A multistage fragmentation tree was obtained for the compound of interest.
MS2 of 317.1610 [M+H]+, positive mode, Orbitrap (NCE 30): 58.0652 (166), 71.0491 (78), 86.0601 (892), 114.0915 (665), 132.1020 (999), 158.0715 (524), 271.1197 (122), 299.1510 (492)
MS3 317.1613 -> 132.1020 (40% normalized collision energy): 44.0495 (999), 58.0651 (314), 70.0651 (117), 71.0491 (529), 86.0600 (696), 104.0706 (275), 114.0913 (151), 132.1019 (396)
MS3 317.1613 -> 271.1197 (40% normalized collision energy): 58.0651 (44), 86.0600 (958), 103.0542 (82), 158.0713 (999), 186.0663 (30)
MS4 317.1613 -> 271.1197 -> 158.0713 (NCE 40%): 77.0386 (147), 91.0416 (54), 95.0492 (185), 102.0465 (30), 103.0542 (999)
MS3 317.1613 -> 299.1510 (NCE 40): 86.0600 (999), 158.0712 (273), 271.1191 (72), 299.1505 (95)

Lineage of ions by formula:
C16H21N4O3+ -(C10H7N3O)-> C6H14NO2+
C16H21N4O3+ -(C2H6O)-> C14H15N4O2+ -(C5H7NO2)-> C9H8N3+
C16H21N4O3+ -(H2O)-> C16H19N4O2+
Which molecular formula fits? C16H20N4O3. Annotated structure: O=C(Cc1cnn(-c2ccccc2)n1)N1CCOCC1CCO.
